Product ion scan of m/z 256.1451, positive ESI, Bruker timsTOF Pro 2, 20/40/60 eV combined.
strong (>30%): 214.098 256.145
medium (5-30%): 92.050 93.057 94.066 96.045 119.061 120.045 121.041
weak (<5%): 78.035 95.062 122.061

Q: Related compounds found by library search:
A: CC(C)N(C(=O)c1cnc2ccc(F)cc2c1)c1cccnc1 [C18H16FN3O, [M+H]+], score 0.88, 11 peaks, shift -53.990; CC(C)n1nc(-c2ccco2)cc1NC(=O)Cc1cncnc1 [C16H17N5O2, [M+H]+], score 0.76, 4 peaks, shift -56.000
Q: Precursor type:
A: [M+H]+
Q: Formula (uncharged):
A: C15H17N3O
Q: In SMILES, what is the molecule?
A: Cc1cncc(C(=O)N(c2cccnc2)C(C)C)c1
